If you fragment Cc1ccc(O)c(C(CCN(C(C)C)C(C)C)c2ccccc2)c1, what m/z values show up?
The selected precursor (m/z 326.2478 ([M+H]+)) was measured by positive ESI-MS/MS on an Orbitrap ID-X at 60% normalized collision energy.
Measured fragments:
s (above 30% of base peak): 72.0809 [C4H10N+], 91.0544 [C7H7+], 117.0701 [C9H9+], 119.0858 [C9H11+], 121.0650 [C8H9O+], 147.0808 [C10H11O+], 197.0968 [C14H13O+] | m (5-30%): 55.0180, 60.0809 [C3H10N+], 93.0701 [C7H9+], 115.0545 [C9H7+], 129.0702 [C10H9+], 169.1017 [C13H13+], 179.0862 [C14H11+], 182.0732 [C13H10O+] | w (below 5%): 95.0494 [C6H7O+], 105.0701 [C8H9+], 132.0573 [C9H8O+], 141.0703, 154.0781 [C12H10+]
